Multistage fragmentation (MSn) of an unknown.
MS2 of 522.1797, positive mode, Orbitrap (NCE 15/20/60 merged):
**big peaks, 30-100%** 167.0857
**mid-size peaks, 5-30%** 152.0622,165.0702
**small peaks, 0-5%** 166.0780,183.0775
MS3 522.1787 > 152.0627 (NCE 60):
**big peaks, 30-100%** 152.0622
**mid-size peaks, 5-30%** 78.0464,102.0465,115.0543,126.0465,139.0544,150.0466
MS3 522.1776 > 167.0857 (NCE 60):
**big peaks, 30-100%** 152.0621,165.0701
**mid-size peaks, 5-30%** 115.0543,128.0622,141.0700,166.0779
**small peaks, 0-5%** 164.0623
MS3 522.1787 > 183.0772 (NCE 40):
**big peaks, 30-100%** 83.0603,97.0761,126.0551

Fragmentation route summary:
C28H29ClN3O5+ -(C15H18ClN3O5)-> C13H11+
C28H29ClN3O5+ -(C20H18ClNO2)-> C8H11N2O3+
{"adduct": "[M+H]+", "formula": "C28H28ClN3O5", "smiles": "O=C(COCC(=O)N1CCN(C(c2ccccc2)c2ccccc2)CC1)Nc1ccc(Cl)cc1C(=O)O"}
